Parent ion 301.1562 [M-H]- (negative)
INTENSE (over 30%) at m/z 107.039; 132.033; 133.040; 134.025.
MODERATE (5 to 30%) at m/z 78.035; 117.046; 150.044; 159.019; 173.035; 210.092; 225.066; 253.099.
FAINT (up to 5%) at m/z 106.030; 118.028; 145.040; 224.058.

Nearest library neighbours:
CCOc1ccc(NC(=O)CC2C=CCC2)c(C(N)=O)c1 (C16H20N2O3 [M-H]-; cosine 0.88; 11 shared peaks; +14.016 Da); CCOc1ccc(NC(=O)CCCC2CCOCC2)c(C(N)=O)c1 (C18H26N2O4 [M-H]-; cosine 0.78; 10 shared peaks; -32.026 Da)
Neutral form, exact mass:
302.1630
Which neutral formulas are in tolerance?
C8H24FN6O3P (+1.1 ppm), C17H22N2O3 (+1.4 ppm), C13H26F3O2P (+4.1 ppm), C16H27ClO3 (-4.6 ppm), C14H26N2O3S (-9.7 ppm); 21 CHNOPSFCl formulas within 10 ppm
Best-fit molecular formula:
C17H22N2O3
Which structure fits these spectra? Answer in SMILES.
CCOc1ccc(NC(=O)C2CC23CCCC3)c(C(N)=O)c1
Instrument:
Bruker timsTOF Pro 2
Which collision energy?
60 eV
Collision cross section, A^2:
180.3
